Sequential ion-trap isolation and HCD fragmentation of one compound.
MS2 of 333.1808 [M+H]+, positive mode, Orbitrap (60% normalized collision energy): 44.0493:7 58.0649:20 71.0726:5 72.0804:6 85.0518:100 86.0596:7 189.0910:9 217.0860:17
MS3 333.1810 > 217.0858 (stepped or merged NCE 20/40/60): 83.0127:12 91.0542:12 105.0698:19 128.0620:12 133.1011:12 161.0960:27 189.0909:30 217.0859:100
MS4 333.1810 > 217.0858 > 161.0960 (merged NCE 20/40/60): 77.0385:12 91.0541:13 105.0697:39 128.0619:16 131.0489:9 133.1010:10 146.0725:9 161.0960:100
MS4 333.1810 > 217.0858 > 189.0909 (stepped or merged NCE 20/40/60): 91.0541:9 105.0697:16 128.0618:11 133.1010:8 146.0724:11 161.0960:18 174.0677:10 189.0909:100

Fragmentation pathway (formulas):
C18H25N2O4+ -(C5H12N2O)-> C13H13O3+ -(C2O2)-> C11H13O+
C18H25N2O4+ -(C5H12N2O)-> C13H13O3+ -(CO)-> C12H13O2+
Assigned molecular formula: C18H24N2O4. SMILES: Cc1c(C)c2ccc(OCC(=O)NCCN(C)C)c(C)c2oc1=O.
